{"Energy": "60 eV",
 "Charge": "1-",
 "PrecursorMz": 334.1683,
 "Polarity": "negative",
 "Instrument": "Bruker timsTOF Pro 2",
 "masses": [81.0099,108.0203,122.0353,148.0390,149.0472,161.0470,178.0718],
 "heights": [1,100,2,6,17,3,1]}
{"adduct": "[M-H]-", "formula": "C16H22FN5O2", "smiles": "O=C(NCCc1nnc2c(=O)[nH]ccn12)C(F)CC1CCCCC1"}
